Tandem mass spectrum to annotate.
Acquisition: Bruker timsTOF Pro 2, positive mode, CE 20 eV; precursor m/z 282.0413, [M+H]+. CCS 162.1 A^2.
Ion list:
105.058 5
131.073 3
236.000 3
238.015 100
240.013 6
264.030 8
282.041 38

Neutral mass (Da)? 281.0333. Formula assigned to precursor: C10H11F3NO3S+. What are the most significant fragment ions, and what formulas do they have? 264.030 C10H9F3NO2S+; 238.015 C8H7F3NO2S+; 105.058 C7H7N+. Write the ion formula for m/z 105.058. C7H7N+. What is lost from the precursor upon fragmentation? H2O (water) to 264.030. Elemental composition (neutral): C10H10F3NO3S. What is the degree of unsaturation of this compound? 5. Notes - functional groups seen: sulfone; alcohol; aniline nitrogen; benzene ring; trifluoromethyl. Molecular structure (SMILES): OC1CN(c2ccc(S(=O)(=O)C(F)(F)F)cc2)C1.
